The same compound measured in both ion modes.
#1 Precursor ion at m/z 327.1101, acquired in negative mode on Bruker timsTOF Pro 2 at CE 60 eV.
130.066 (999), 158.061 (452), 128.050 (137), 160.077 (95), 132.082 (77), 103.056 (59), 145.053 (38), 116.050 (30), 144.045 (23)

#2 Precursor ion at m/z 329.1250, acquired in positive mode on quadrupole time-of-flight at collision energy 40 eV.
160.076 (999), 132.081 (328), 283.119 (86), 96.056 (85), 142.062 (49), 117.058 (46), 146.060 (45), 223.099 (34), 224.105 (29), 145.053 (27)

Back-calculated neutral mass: 328.1174 from 327.1101 as [M-H]-; 328.1177 from 329.1250 as [M+H]+.
{"formula": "C16H16N4O4", "fragments": "from the [M-H]- precursor, 160.077 C10H10NO-, 158.061 C10H8NO-, 132.082 C9H10N-, 130.066 C9H8N-, 128.050 C9H6N-", "smiles": "CN1C(=O)CC(C(=O)Nc2ccn(CC(=O)O)n2)c2ccccc21", "name": "2-[3-(1-methyl-2-oxo-1,2,3,4-tetrahydroquinoline-4-amido)-1H-pyrazol-1-yl]acetic acid"}
